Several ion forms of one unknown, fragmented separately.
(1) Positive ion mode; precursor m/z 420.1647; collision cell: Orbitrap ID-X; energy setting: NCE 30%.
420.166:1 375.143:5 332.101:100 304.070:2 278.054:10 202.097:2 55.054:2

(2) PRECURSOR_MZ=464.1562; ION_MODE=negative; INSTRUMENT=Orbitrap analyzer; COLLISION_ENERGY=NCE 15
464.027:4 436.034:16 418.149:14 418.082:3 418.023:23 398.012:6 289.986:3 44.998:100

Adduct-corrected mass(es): 419.1574 from 420.1647 as [M+H]+, 419.1580 from 464.1562 as [M+HCOO]-.
FORMULA	C20H20F3N5O2
FRAGMENTS	from the [M+H]+ precursor, 375.143 C19H18F3N4O+, 332.101 C17H13F3N3O+, 278.054 C13H7F3N3O+
SMILES	CC(NCc1nc2ccc(Oc3cc(F)c(F)c(F)c3)nc2n1C1CCC1)C(N)=O
